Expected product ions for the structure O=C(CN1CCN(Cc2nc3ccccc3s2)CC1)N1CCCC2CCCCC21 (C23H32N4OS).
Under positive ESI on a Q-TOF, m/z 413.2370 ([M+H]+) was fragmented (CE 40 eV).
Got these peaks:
over 30%: 98.0841 [C5H10N2+]	111.0919 [C6H11N2+]	246.1063 [C13H16N3S+] | 5 to 30%: 97.0763 [C5H9N2+]	113.1073 [C6H13N2+]	136.0217 [C7H6NS+]	162.0373 [C9H8NS+]	189.0484 [C10H9N2S+]	203.0640 [C11H11N2S+]	248.1042	278.2236 [C16H28N3O+] | up to 5%: 215.0643 [C12H11N2S+]
Collision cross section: 208.9
